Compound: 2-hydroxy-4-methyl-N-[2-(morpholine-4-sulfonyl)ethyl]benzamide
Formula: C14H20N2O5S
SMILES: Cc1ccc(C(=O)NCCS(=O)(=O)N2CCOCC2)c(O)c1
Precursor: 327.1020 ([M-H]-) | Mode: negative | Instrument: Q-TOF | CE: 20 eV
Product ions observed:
>30%: m/z 150.023 [C4H8NO3S-] / 150.056 [C8H8NO2-] / 327.101 [C14H19N2O5S-]
5-30%: m/z 192.066
<5%: m/z 132.046 [C8H6NO-] / 176.071 [C10H10NO2-]
CCS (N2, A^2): 170.9
